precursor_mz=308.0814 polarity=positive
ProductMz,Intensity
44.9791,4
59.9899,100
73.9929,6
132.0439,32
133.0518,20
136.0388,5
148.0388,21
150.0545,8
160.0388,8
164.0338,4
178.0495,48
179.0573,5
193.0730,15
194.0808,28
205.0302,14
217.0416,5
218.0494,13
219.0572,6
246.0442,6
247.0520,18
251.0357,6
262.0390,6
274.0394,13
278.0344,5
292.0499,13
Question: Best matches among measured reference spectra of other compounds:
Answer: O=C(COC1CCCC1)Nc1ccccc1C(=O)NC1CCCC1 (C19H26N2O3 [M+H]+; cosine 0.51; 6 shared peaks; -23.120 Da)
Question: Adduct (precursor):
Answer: [M+H]+
Question: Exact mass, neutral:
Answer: 307.0739
Question: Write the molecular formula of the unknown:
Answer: C12H13N5O3S
Question: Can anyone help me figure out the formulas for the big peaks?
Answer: 292.0499 C11H10N5O3S+, 274.0394 C11H8N5O2S+, 246.0442 C10H8N5OS+, 219.0572 C9H9N5S+, 218.0494 C9H8N5S+
Question: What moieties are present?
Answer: methoxy, benzene ring
Question: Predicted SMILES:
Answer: COc1cc(-c2nnc3sc(N)nn23)cc(OC)c1OC
Question: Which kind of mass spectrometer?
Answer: Orbitrap ID-X
Question: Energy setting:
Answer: NCE 60%
